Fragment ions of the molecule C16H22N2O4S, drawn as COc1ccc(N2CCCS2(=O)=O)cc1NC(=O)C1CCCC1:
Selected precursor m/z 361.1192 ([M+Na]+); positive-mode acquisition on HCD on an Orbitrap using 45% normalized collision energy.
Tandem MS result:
361.1217 100 | 226.1118 59 | 239.0827 56 | 269.1270 52
